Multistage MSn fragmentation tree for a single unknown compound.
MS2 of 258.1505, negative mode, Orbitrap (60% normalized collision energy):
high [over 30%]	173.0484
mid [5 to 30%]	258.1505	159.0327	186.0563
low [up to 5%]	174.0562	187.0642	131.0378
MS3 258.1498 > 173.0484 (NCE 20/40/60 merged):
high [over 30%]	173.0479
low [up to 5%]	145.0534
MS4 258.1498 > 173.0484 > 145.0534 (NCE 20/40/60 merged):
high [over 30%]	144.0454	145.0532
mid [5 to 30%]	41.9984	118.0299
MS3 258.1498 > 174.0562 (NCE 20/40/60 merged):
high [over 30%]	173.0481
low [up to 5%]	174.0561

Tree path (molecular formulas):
C16H20NO2- -(C6H13)-> C10H7NO2- -(CO)-> C9H7NO-
C16H20NO2- -(C6H12)-> C10H8NO2-
Question: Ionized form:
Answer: [M-H]-
Question: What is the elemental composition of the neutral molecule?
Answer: C16H21NO2
Question: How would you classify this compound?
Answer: Organoheterocyclic compounds / Quinolines and derivatives
Question: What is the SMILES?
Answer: CCCCCCCc1[nH]c2ccccc2c(=O)c1O
Question: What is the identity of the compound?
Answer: 2-HEPTYL-3-HYDROXY-4-QUINOLONE
